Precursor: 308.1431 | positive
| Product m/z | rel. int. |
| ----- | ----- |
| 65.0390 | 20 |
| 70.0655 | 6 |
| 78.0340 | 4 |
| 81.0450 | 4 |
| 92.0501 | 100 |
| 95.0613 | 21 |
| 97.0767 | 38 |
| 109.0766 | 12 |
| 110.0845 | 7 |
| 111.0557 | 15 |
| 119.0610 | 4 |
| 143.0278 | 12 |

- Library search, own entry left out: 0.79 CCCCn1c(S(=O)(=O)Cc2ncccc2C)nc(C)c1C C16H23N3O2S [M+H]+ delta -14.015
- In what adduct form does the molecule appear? [M+H]+
- What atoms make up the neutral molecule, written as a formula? C15H21N3O2S
- Interpret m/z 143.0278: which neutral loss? C10H15NO
- Rings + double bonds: 7
- Compound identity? 2-({[4,5-dimethyl-1-(2-methylpropyl)-1H-imidazol-2-yl]sulfonyl}methyl)pyridine
- Candidate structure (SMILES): Cc1nc(S(=O)(=O)Cc2ccccn2)n(CC(C)C)c1C
- Which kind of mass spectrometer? Bruker timsTOF Pro 2
- Which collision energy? 60 eV
- CCS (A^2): 166.9
